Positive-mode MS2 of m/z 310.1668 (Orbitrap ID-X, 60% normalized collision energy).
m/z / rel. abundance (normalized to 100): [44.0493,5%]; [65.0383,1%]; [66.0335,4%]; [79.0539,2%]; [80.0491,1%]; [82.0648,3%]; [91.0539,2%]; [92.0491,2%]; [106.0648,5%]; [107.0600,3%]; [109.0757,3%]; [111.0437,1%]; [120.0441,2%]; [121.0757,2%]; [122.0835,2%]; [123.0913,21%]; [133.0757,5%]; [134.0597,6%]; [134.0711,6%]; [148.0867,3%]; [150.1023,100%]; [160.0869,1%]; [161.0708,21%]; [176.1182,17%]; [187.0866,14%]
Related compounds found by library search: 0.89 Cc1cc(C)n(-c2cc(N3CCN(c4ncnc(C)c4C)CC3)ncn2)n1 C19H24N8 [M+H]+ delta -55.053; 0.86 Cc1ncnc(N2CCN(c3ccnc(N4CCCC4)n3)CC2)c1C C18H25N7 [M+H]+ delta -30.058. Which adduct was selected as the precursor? [M+H]+. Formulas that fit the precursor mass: C17H19N5O (+1.8 ppm), C14H20FN5O2 (-1.9 ppm), C9H20F5N5O (+2.3 ppm), C16H24ClN3O (-4.1 ppm); 11 CHNOPSFCl formulas within 5 ppm. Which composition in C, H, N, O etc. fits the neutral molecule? C17H19N5O. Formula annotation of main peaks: 187.0866 C11H11N2O+; 176.1182 C10H14N3+; 161.0708 C9H9N2O+; 150.1023 C8H12N3+; 134.0711 C7H8N3+. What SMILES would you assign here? Cc1ncnc(N2CCN(c3nc4ccccc4o3)CC2)c1C.
